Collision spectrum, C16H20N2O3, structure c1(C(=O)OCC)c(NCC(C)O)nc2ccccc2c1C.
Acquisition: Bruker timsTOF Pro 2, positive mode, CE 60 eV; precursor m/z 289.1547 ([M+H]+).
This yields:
[89.0392,66]
[115.0546,999]
[116.0515,359]
[130.0656,112]
[140.0498,306] C10H6N+
[141.0573,117] C10H7N+
[142.0655,317] C10H8N+
[143.0728,252] C10H9N+
[144.0806,127] C10H10N+
[167.0731,189] C12H9N+
[168.0693,250] C11H8N2+
[171.0921,91] C11H11N2+
[181.0772,228] C12H9N2+
[182.0841,212] C12H10N2+
[183.0919,280] C12H11N2+
[195.0921,75] C13H11N2+
CCS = 166.7
